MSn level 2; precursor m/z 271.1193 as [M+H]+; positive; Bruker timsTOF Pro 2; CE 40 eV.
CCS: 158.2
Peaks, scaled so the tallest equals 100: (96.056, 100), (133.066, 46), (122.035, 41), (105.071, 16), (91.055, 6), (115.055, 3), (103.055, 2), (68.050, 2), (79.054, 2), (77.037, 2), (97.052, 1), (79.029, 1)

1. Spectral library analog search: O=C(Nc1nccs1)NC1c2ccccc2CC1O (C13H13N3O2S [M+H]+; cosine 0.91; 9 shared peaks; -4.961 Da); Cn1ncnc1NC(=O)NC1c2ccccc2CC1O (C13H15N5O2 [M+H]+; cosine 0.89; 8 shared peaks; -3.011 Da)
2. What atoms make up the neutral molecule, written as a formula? C14H14N4O2
3. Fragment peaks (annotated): 133.066 C9H9O+; 122.035 C5H4N3O+; 96.056 C4H6N3+
4. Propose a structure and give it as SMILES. O=C(Nc1cccnn1)NC1c2ccccc2CC1O
